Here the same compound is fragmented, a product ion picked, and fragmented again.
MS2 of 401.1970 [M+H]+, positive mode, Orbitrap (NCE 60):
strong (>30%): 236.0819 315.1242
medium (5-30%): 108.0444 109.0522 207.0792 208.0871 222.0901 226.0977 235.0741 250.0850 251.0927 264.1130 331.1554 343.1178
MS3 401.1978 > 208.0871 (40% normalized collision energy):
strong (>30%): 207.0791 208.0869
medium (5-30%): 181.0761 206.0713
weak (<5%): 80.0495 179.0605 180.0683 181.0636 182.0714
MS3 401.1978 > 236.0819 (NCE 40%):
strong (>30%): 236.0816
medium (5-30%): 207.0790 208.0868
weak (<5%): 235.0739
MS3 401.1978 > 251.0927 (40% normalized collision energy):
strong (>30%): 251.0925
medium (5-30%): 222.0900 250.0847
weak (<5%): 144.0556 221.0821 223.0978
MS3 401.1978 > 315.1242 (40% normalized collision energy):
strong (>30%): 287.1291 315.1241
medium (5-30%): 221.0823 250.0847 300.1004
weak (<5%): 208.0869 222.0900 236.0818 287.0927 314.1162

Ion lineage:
C24H25N4O2+ -(C11H15NO2)-> C13H10N3+
C24H25N4O2+ -(C10H15NO)-> C14H10N3O+
C24H25N4O2+ -(C10H14O)-> C14H11N4O+
C24H25N4O2+ -(C5H10O)-> C19H15N4O+
Which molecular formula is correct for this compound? C24H24N4O2
SMILES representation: CCOc1ccc(Nc2nc3ccccc3nc2Nc2ccc(OCC)cc2)cc1
